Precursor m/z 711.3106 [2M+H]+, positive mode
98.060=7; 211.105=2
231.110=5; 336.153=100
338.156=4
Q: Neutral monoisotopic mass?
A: 355.1508
Q: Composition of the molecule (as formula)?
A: C17H20F3N3O2
Q: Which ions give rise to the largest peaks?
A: 231.110 C11H14F3N2+, 98.060 C5H8NO+
Q: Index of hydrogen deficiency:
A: 8
Q: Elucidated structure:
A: O=C1CCCC(C(=O)N2CCN(c3ccc(C(F)(F)F)cc3)CC2)N1
Q: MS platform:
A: Bruker timsTOF Pro 2
Q: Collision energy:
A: 60 eV
Q: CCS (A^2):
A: 258.8
